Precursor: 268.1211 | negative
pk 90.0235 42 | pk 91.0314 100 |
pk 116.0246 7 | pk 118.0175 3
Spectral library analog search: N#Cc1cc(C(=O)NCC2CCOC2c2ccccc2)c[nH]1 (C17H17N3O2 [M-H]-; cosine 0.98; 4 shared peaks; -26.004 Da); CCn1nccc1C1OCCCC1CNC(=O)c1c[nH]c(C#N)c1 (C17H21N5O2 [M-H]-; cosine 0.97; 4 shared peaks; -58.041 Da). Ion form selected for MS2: [M-H]-. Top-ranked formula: C14H15N5O. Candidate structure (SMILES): N#Cc1cc(C(=O)NCC2CCn3ccnc3C2)c[nH]1. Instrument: Bruker timsTOF Pro 2. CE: 60 eV. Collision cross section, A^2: 169.3.
